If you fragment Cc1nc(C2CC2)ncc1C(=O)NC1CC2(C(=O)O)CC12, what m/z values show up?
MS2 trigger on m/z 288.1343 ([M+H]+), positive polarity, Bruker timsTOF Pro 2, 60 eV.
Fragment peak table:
<productMz>66.035 67.019 77.039 78.035 79.055 80.051 89.039 92.050 93.045 94.029 105.045 106.066 116.049 117.058 118.053 119.061 131.061 132.068 133.077 161.072</productMz>
<abundance>28 10 31 16 26 16 11 10 10 100 35 43 10 12 16 11 17 19 31 14</abundance>
<assignment>"C4H4N+" "C4H3O+" "C6H5+" "C5H4N+" "C6H7+" "C5H6N+" "" "C6H6N+" "C5H5N2+" "C5H4NO+" "C6H5N2+" "" "C8H6N+" "C8H7N+" "C7H6N2+" "C7H7N2+" "C8H7N2+" "C8H8N2+" "C8H9N2+" "C9H9N2O+"</assignment>
